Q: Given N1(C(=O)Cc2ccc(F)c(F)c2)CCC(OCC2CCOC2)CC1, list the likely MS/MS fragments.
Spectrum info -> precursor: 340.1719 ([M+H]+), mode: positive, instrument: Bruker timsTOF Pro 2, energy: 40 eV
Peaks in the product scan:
[84.0812,100]|[127.0362,43]|[238.1044,18]
Ion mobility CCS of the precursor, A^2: 174.4
